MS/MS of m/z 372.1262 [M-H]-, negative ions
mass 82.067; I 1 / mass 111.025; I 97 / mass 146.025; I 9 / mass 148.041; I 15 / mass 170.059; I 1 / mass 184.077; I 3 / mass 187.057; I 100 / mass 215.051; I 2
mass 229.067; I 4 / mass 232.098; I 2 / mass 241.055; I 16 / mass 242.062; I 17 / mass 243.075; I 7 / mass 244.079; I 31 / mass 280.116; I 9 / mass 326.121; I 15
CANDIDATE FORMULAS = C14H24N5O3PS (-0.7 ppm), C20H20FNO5 (+2.5 ppm), C20H23NO4S (-3.5 ppm), C12H24FN3O7S (+4.2 ppm), C9H21F5N5O3P (+8.7 ppm); 93 CHNOPSFCl formulas within 10 ppm
FORMULA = C20H20FNO5
NEUTRAL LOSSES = CH2O2 (formic acid (or H2O + CO)) to 326.121
SMILES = O=C(O)CN(C(=O)c1ccc(Oc2cccc(F)c2)cc1)C1CCOCC1
INSTRUMENT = Bruker timsTOF Pro 2
COLLISION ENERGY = 40 eV
CCS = 196.3
